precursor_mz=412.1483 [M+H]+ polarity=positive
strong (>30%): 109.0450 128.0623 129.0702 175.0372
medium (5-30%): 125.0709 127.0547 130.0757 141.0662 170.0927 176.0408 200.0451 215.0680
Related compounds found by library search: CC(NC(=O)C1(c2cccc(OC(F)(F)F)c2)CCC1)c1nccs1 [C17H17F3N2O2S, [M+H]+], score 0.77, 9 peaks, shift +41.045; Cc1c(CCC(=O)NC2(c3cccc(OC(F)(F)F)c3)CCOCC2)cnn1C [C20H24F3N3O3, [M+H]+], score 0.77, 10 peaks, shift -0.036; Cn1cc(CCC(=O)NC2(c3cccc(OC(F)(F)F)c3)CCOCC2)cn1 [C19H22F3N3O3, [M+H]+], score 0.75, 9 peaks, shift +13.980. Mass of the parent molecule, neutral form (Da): 411.1406. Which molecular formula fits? C19H20F3N3O4. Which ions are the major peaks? 175.0372 C8H6F3O+; 129.0702 C10H9+; 127.0547 C10H7+. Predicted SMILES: O=C1NC(=O)C2(CCCN(C(=O)C3CC(c4ccc(OC(F)(F)F)cc4)C3)C2)N1. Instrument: Bruker timsTOF Pro 2. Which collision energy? 60 eV. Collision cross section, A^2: 196.9.
